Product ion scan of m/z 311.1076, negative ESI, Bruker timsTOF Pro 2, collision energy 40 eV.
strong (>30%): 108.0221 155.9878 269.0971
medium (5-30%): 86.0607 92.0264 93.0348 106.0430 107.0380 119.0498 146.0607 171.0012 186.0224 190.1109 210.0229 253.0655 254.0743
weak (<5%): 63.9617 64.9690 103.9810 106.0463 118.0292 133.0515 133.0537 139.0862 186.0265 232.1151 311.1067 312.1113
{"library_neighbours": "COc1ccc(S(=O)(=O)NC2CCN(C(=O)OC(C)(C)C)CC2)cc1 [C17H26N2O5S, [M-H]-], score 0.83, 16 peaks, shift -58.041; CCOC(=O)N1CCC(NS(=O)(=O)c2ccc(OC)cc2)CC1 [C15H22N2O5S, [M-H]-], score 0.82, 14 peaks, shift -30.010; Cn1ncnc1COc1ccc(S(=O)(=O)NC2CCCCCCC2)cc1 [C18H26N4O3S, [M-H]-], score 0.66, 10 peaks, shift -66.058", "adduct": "[M-H]-", "candidate_formulas": "C14H20N2O4S (+1.6 ppm), C17H17ClN4 (+2.2 ppm), C9H18ClF5N4 (+2.8 ppm), C12H22FO6P (+3.4 ppm), C10H20N2O9 (-6.4 ppm); 50 CHNOPSFCl formulas within 10 ppm", "formula": "C14H20N2O4S", "precursor_ion": "C14H19N2O4S-", "name": "N-(1-acetylpiperidin-4-yl)-4-methoxybenzene-1-sulfonamide", "smiles": "COc1ccc(S(=O)(=O)NC2CCN(C(C)=O)CC2)cc1"}
